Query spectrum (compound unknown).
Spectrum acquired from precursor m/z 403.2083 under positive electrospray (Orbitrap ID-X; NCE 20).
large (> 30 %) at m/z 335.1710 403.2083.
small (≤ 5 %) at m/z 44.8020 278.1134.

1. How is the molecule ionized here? [M+H]+
2. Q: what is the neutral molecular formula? C19H26N6O4
3. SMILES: COCCCn1c(C(=O)NCCCn2ccnc2)cc2c(=O)n(C)c(=O)n(C)c21
